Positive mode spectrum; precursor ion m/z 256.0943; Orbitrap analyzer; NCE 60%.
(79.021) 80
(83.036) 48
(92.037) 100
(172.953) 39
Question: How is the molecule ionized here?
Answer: [M+Na]+
Question: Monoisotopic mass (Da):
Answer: 233.1052
Question: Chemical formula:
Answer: C13H15NO3
Question: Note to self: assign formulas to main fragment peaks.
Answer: 83.036 C4H5NO+
Question: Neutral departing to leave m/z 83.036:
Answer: C9H10NaO2
Question: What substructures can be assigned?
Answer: carboxylic acid; amide; benzene ring; pyrrolidine
Question: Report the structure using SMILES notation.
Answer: CC1(C(=O)O)CCCN1C(=O)c1ccccc1
